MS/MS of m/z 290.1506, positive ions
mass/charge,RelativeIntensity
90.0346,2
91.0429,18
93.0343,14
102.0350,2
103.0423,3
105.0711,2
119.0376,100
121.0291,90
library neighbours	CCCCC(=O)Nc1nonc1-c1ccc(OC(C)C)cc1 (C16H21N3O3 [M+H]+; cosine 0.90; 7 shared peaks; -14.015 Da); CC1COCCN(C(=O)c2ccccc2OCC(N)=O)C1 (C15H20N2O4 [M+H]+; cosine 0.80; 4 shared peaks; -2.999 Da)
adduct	[M+H]+
neutral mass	289.1426
formula	C15H19N3O3
name	2-methyl-N-{4-[4-(propan-2-yloxy)phenyl]-1,2,5-oxadiazol-3-yl}propanamide
smiles	CC(C)Oc1ccc(-c2nonc2NC(=O)C(C)C)cc1
instrument	Bruker timsTOF Pro 2
collision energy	60 eV
ccs	173.1
